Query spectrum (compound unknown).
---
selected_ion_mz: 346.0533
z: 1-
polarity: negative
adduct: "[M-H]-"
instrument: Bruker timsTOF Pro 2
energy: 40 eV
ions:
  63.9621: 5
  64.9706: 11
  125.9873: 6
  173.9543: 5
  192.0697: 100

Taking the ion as [M-H]-, the neutral mass is 346.0533 + 1.0073 = 347.0606 Da.
Mass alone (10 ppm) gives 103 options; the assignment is C14H18ClNO5S, error +3.3 ppm, RDBE 6.
MS2 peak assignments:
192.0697 C7H14NO3S-, loss of C7H3ClO2
173.9543 C6H3ClO2S-, loss of C8H14NO3
64.9706 HO2S-, loss of C14H16ClNO3
63.9621 O2S-, loss of C14H17ClNO3
Hit: rac-3-chloro-5-{[(2R,7S)-2,7-dimethyl-1,4-oxazepan-4-yl]sulfonyl}benzoic acid, C14H18ClNO5S, CC1CCN(S(=O)(=O)c2cc(Cl)cc(C(=O)O)c2)CC(C)O1
